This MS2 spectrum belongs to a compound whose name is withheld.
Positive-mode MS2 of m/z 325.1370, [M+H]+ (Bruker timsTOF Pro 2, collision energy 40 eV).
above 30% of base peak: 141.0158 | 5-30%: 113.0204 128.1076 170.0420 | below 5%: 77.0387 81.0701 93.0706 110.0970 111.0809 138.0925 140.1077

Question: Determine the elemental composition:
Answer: C16H18F2N2O3
Question: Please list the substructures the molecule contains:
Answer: amide, benzene ring, aryl fluoride
Question: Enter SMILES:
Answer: O=C(NCC(=O)N1CC2(CCOCC2)C1)c1cc(F)cc(F)c1
